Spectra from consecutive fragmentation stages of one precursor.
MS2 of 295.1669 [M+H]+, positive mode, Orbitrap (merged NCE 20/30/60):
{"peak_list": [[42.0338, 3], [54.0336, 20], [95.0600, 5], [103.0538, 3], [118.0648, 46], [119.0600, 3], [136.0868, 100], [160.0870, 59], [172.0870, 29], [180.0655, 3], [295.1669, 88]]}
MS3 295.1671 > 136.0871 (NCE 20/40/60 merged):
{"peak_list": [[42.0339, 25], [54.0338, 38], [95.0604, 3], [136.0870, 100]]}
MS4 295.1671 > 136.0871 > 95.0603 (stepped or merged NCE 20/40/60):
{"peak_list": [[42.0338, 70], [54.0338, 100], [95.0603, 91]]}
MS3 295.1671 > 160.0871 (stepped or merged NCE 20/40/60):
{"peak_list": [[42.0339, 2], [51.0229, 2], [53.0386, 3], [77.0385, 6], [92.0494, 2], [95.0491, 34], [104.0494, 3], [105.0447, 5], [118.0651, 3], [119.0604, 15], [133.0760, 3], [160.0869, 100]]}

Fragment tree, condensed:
C16H19N6+ -(C9H9N3)-> C7H10N3+ -(C2H3N)-> C5H7N2+
C16H19N6+ -(C7H9N3)-> C9H10N3+
FORMULA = C16H18N6
SMILES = Cc1cc(NCc2nnc(-c3ccccc3)n2C)nc(C)n1
NAME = 2,6-dimethyl-N-[(4-methyl-5-phenyl-4H-1,2,4-triazol-3-yl)methyl]pyrimidin-4-amine
